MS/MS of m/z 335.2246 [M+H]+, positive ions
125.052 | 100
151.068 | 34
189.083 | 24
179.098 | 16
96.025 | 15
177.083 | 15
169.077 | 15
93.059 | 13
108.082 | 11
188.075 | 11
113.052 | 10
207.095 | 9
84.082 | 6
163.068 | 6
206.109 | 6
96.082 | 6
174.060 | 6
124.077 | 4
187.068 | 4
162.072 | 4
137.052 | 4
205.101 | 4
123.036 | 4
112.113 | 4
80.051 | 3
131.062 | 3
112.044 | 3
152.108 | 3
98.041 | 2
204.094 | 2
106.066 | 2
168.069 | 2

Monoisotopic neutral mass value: 334.2169. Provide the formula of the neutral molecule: C18H27FN4O. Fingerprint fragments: 84.082 = tetrahydropyridinium (piperidine type). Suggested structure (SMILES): O=C(NCCCN1CCCC1)C1CCN(c2ncccc2F)CC1. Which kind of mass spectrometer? Bruker timsTOF Pro 2. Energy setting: 60 eV. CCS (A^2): 183.7.
